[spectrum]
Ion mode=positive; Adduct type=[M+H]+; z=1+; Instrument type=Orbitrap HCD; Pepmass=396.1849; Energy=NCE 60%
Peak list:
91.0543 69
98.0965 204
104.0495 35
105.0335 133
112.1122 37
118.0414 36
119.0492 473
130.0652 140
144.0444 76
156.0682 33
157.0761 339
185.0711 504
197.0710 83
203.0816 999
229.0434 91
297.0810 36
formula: C21H25N5OS
smiles: CC1CCCN(Cc2csc(NC(=O)c3cccc(Cn4ccnc4)c3)n2)C1
